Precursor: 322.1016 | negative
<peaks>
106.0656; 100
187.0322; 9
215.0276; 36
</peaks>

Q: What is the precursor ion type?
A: [M-H]-
Q: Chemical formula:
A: C18H17N3OS
Q: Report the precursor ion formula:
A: C18H16N3OS-
Q: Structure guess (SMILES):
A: Cc1cccc(NC(=O)NCc2cncc(-c3ccsc3)c2)c1
Q: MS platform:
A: Orbitrap ID-X
Q: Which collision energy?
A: merged NCE 20/30/60
